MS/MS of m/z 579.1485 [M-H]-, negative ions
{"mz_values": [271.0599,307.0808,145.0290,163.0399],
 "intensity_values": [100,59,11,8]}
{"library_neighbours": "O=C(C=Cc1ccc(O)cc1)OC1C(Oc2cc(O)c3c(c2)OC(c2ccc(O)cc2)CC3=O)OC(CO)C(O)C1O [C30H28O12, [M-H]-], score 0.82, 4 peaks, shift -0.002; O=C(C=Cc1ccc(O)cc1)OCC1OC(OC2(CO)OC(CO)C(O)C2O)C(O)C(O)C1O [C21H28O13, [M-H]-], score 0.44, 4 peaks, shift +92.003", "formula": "C30H28O12", "fragments": "307.0808 C15H15O7-; 271.0599 C15H11O5-; 145.0290 C9H5O2-", "diagnostic_ions": "163.0399 = coumarate", "np_class": "Shikimates and Phenylpropanoids; Flavonoids; Flavanones", "smiles": "O=C(C=Cc1ccc(O)cc1)OC1C(O)C(CO)OC(Oc2cc(O)c3c(c2)OC(c2ccc(O)cc2)CC3=O)C1O", "name": "7-[3-O-(4-Hydroxycinnamoyl)-beta-D-glucopyranosyloxy]-4',5-dihydroxyflavanone", "instrument": "Orbitrap ID-X", "collision_energy": "NCE 20%"}
